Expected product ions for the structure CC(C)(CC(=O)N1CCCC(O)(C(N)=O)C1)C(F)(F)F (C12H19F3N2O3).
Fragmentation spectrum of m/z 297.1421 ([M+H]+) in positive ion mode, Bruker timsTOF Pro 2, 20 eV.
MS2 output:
(100.0756) 7
(127.0867) 11
(128.0706) 2
(145.0976) 100
(153.0526) 6
(252.1208) 13
(297.1422) 57
CCS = 156.1
